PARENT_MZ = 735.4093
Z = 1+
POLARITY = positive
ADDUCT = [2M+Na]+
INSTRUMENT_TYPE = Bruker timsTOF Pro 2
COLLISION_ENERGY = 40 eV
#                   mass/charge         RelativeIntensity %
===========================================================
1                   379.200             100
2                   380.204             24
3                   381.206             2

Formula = C21H28N2O3
